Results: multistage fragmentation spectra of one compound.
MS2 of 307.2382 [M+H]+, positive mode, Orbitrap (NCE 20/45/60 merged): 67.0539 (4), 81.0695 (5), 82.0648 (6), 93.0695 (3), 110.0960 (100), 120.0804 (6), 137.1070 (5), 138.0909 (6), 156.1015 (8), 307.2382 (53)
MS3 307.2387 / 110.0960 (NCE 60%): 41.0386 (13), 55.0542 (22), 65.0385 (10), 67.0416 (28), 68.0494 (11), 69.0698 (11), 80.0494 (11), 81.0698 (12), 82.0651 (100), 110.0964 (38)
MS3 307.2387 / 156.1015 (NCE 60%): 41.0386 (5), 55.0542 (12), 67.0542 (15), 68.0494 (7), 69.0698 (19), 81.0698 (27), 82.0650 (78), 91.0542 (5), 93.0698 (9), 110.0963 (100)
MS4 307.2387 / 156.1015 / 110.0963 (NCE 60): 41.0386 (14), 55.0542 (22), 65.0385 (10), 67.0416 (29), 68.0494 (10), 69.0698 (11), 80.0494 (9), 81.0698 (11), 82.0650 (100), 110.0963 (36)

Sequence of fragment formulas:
C18H31N2O2+, minus C11H19NO2 gives C7H12N+
Which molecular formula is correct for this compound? C18H30N2O2. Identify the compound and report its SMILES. O=C(NC1CCC2(CCOCC2)CC1)C12CCCC1NCC2.
